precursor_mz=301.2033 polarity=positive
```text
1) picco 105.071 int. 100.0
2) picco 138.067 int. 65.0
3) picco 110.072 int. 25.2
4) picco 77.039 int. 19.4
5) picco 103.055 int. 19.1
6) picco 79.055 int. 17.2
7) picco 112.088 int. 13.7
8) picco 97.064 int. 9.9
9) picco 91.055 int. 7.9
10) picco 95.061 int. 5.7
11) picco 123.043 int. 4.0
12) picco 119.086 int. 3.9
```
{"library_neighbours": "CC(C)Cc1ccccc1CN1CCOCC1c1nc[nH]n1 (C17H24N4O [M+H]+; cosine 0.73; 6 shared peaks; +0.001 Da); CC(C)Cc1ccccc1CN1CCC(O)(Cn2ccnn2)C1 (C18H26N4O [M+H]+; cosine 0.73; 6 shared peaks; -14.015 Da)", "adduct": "[M+H]+", "neutral_mass": "300.1950", "candidate_formulas": "C17H24N4O (+3.4 ppm), C14H28N4OS (-7.9 ppm), C10H21FN10 (+8.5 ppm); 11 CHNOPSFCl formulas within 10 ppm", "formula": "C17H24N4O", "diagnostic_ions": "77.039 = phenyl", "name": "3-(1,5-dimethyl-1H-pyrazol-3-yl)-1-[2-methyl-2-(2-methylphenyl)propyl]urea", "smiles": "Cc1ccccc1C(C)(C)CNC(=O)Nc1cc(C)n(C)n1", "instrument": "Bruker timsTOF Pro 2", "collision_energy": "60 eV", "ccs": "174.1"}
